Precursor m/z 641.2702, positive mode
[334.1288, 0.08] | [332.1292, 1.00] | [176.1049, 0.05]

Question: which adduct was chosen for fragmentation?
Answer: [2M+Na]+
Question: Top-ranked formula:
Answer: C16H23NO3S
Question: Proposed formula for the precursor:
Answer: C32H46N2NaO6S2+
Question: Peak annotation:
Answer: 332.1292 C16H23NNaO3S+; 176.1049 C9H15NNaO+
Question: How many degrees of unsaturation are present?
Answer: 6
Question: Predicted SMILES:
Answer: Cc1ccc(S(=O)(=O)CCC(=O)NC2CCCCC2)cc1
Question: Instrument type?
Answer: Bruker timsTOF Pro 2
Question: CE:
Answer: 60 eV
Question: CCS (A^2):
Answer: 259.6
